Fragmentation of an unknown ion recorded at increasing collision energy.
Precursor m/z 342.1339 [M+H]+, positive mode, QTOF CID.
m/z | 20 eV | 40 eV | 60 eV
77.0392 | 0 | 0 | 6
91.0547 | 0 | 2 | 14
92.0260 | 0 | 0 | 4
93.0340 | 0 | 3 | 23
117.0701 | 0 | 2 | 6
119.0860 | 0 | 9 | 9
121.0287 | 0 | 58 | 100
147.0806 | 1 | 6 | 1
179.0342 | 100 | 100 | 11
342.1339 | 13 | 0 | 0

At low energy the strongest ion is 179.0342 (C9H7O4+), but at high energy 121.0287 (C7H5O2+) outgrows it.
1. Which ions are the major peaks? 179.0342 C9H7O4+, 121.0287 C7H5O2+, 93.0340 C6H5O+, 91.0547 C7H7+
2. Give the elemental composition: C19H19NO5
3. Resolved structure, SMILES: c1ccc2c(c1C)CC(NC(=O)c1ccc(OCC(=O)O)cc1)CO2
